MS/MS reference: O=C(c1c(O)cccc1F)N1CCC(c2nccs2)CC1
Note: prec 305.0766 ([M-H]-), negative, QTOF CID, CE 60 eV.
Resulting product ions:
91.019 260 C6H3O-
110.017 80 C6H3FO-
111.025 999 C6H4FO-
117.035 20
120.046 20 C7H6NO-
132.045 22 C8H6NO-
162.037 23 C9H5FNO-
167.065 62 C8H11N2S-
172.044 20
182.061 21 C12H8NO-
184.042 26
